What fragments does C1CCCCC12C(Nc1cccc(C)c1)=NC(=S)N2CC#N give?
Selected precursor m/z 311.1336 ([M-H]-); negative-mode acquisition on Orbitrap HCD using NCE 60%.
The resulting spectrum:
57.975:100[CNS-] 106.066:18[C7H8N-] 131.061:5[C8H7N2-] 284.123:73
